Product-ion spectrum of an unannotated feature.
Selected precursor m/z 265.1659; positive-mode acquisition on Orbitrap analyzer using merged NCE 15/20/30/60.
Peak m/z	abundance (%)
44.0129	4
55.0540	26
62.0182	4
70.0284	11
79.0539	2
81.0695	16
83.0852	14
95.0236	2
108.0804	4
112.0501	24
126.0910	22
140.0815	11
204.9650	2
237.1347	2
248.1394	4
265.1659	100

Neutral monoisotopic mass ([M+H]+): 265.1659 - 1.0073 = 264.1586 Da
Searched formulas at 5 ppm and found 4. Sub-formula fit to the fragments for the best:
C13H20N4O2 0.0 ppm, 96%
C8H21ClN8 +3.2 ppm, 38%
C10H21FN4O3 -4.3 ppm, 68%
The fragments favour C13H20N4O2 (0.0 ppm; RDBE 6).
Proposed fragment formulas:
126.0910 C7H12NO+, loss of C6H9N3O
112.0501 C4H6N3O+, loss of C9H15NO
83.0852 C6H11+, loss of C7H10N4O2
81.0695 C6H9+, loss of C7H12N4O2
55.0540 C4H7+, loss of C9H14N4O2
Here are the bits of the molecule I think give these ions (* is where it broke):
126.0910 *C1CCC(C(N)=O)CC1
112.0501 *Nc1nccc(O*)n1
83.0852 *C1CCC(*)CC1
81.0695 *C1CCC(*)CC1
Annotation: CCOc1ccnc(NC2CCC(C(N)=O)CC2)n1, C13H20N4O2
